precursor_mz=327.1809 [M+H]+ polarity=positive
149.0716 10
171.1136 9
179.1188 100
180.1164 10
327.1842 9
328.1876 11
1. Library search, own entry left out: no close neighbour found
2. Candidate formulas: C15H26ClF3N2 (-0.1 ppm), C18H22N4O2 (-2.0 ppm), C15H23FN4O3 (-5.5 ppm), C16H27N2O3P (-7.1 ppm); 32 CHNOPSFCl formulas within 10 ppm
3. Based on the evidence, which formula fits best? C18H22N4O2
4. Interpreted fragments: 179.1188 C10H15N2O+; 149.0716 C8H9N2O+
5. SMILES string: CC(NC(=O)N1CCN(c2cccc(O)c2)CC1)c1cccnc1
6. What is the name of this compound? 4-(3-hydroxyphenyl)-N-[1-(pyridin-3-yl)ethyl]piperazine-1-carboxamide
7. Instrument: Bruker timsTOF Pro 2
8. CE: 20 eV
9. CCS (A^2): 234.6
